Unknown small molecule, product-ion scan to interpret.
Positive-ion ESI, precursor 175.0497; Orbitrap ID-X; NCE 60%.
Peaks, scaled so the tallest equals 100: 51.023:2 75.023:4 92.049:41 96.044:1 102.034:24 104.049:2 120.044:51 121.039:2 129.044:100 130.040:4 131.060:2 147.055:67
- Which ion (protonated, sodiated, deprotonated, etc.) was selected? [M+H]+
- Molecular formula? C9H6N2O2
- Record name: 1,8-Naphthyridine-2-carboxylic acid
- Propose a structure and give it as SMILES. c1ccnc2nc(C(=O)O)ccc12
